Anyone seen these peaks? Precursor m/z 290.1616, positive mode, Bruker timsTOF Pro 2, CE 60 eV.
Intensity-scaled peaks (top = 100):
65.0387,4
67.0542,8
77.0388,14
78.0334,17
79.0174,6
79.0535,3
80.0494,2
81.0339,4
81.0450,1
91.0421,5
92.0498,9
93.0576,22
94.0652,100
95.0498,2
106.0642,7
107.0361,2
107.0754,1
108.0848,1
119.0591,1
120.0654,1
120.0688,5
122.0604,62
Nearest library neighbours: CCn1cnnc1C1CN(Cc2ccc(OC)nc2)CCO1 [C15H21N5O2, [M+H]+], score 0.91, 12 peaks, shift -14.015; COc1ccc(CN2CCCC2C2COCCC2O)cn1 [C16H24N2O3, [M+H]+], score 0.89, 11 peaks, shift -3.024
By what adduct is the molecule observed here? [M+H]+
State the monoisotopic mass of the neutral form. 289.1539
Which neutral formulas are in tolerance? C14H19N5O2 (+1.6 ppm), C9H22F3N5S (-1.7 ppm), C14H27NOS2 (+3.2 ppm); 11 CHNOPSFCl formulas within 10 ppm
Formula: C14H19N5O2
Going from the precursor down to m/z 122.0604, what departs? C7H12N4O
SMILES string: COc1ccc(CN2CCOC(c3nncn3C)C2)cn1
